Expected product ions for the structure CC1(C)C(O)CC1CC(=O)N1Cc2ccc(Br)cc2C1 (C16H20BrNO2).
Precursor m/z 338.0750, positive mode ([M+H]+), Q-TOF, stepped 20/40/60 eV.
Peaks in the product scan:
223.9711 = 100
117.0578 = 83
320.0653 = 64
195.9761 = 46
338.0759 = 33
168.9652 = 31
197.9885 = 29
